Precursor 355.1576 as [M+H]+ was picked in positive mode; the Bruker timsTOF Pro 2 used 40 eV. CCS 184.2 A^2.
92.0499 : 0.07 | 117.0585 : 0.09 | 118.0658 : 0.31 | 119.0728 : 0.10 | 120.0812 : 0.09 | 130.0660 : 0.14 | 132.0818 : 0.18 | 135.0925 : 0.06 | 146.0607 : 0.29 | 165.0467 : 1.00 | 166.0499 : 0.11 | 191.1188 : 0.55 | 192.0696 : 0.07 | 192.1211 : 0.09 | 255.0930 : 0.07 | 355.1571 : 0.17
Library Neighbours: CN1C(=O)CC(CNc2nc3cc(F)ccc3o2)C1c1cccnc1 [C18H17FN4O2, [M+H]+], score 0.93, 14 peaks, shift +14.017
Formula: C19H19FN4O2
Smiles: CCN1C(=O)CC(CNc2nc3cc(F)ccc3o2)C1c1cccnc1
